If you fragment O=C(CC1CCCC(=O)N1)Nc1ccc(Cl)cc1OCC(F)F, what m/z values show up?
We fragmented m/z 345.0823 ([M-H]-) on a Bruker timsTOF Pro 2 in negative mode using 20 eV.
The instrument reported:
mz,intensity,formula
166.0064,100,C8H5ClNO-
345.0828,85,C15H16ClF2N2O3-
325.0764,58,C15H15ClFN2O3-
186.0127,20,C8H6ClFNO-
263.0605,10,
138.0551,4,C7H8NO2-
138.0118,3,C7H5ClN-
305.0708,3,C15H14ClN2O3-
140.9985,2,
Collision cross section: 177.7
